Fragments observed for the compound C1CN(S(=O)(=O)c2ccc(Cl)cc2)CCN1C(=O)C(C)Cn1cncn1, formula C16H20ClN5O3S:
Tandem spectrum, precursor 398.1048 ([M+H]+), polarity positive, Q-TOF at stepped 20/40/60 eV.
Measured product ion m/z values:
MZ,Rel. Int. (%),assignment
398.105,100.0,C16H21ClN5O3S+
329.073,66.0,C14H18ClN2O3S+
111.000,58.9,C6H4Cl+
174.962,39.6,C6H4ClO2S+
138.067,38.8,C6H8N3O+
Ion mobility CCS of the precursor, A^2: 183.7
